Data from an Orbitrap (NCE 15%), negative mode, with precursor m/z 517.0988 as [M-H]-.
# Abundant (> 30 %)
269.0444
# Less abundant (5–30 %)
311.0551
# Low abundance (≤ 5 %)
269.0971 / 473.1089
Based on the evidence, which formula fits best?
C24H22O13
Precursor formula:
C24H21O13-
Name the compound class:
Flavonoids
What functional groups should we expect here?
carboxylic acid; ester; phenol; alcohol; glycoside; benzene ring
Proposed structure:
O=C(O)CC(=O)OCC1OC(Oc2cc(O)c3c(=O)cc(-c4ccc(O)cc4)oc3c2)C(O)C(O)C1O
Best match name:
6''-Malonylcosmosiin
Family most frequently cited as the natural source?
Asteraceae
